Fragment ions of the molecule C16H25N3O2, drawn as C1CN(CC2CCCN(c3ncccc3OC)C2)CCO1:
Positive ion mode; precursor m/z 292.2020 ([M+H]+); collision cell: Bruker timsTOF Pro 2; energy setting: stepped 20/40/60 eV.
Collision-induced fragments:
78.035: 4
100.077: 16
135.056: 12
136.064: 11
137.072: 6
151.088: 73
205.135: 100
292.203: 71
CCS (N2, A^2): 165.2
